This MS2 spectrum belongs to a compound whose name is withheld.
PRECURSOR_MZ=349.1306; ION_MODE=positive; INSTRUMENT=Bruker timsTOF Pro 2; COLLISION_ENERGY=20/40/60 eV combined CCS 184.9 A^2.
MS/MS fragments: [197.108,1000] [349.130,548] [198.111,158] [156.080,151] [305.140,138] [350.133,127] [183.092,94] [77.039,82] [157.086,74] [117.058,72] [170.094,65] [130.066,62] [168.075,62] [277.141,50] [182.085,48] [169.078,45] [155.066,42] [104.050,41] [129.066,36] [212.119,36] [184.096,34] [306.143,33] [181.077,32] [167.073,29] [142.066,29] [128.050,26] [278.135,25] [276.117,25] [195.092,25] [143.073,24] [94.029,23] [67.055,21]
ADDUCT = [M+H]+
NEUTRAL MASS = 348.1222
PRECURSOR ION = C19H17N4O3+
FRAGMENTS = 305.140 C18H17N4O+; 197.108 C13H13N2+; 183.092 C12H11N2+; 182.085 C12H10N2+; 77.039 C6H5+
DIAGNOSTIC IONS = 77.039 = phenyl
FORMULA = C19H16N4O3
NAME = 5-(furan-2-yl)-3-({1-phenyl-1H,4H,5H,6H-cyclopenta[c]pyrazol-3-yl}methyl)-2,3-dihydro-1,3,4-oxadiazol-2-one
SMILES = O=c1oc(-c2ccco2)nn1Cc1nn(-c2ccccc2)c2c1CCC2
